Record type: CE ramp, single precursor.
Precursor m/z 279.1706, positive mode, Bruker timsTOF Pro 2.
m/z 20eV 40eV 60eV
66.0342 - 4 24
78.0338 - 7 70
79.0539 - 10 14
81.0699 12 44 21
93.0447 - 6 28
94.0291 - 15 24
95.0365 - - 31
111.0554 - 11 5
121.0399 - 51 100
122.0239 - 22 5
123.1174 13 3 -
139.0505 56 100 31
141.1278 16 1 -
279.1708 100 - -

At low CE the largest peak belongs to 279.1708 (C15H23N2O3+); by high CE, 121.0399 (C6H5N2O+) is largest.
adduct	[M+H]+
fragments	141.1278 C9H17O+; 139.0505 C6H7N2O2+; 123.1174 C9H15+; 122.0239 C6H4NO2+; 121.0399 C6H5N2O+; 111.0554 C5H7N2O+; 95.0365 C5H5NO+; 94.0291 C5H4NO+
formula	C15H22N2O3
smiles	CC(C)CC1OCCCC1NC(=O)c1cc[nH]c(=O)c1
